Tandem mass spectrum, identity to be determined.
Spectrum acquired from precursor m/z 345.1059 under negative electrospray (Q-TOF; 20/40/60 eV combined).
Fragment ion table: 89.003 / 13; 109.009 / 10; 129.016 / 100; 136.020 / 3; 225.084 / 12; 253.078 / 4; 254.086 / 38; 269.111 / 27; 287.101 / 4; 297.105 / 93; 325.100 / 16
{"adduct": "[M-H]-", "neutral_mass": "346.1129", "fragments": "325.100 C18H14FN2O3-, 297.105 C17H14FN2O2-, 287.101 C16H13F2N2O-, 254.086 C15H11FN2O-, 129.016 C6H3F2O-, 109.009 C6H2FO-, 89.003 C6HO-", "formula": "C18H16F2N2O3", "rdbe": "11", "smiles": "CN1C(=O)CCc2cc(NC(=O)COc3ccc(F)cc3F)ccc21"}
